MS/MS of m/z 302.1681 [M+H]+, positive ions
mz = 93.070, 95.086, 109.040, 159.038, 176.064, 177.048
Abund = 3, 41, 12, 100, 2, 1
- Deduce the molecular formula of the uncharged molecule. C14H21F2N3O2
- Resolved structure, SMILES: COCC1(NC(=O)c2cc(C)n(C(F)F)n2)CCCCC1
- MS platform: Bruker timsTOF Pro 2
- Collision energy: 40 eV
- Collision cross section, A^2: 167.3
